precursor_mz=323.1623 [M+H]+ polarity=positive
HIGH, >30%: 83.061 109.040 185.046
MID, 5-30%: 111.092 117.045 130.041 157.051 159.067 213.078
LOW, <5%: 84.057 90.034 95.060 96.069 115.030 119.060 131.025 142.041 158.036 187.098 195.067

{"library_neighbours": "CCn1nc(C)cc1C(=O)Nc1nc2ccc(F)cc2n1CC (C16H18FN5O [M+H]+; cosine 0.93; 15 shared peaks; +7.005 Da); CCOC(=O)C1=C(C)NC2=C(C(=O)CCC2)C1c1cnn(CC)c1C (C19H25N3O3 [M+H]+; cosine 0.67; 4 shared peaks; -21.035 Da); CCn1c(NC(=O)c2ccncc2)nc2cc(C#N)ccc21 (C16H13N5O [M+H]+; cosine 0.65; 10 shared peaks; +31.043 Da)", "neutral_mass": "322.1542", "candidate_formulas": "C14H27O6P (+1.5 ppm), C17H18N6O (+2.5 ppm), C16H28ClFOS (+5.2 ppm); 39 CHNOPSFCl formulas within 10 ppm", "formula": "C17H18N6O", "smiles": "Cc1cc(C(=O)Nc2nc3cc(C#N)ccc3n2CC)n(CC)n1", "instrument": "Bruker timsTOF Pro 2", "collision_energy": "60 eV", "ccs": "186.1"}
